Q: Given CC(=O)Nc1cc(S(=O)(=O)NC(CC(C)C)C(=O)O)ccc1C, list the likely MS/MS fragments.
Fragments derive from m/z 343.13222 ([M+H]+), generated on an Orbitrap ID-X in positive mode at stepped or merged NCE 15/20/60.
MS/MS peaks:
79.05394 ... 39 C6H7+
86.09628 ... 8 C5H12N+
95.04892 ... 10 C6H7O+
106.06491 ... 19 C7H8N+
107.04890 ... 16
148.07562 ... 31 C9H10NO+
154.03206 ... 14 C7H8NOS+
180.04774 ... 29
196.04255 ... 23 C9H10NO2S+
198.05816 ... 7 C9H12NO2S+
230.04808 ... 10 C9H12NO4S+
297.12696 ... 100 C14H21N2O3S+
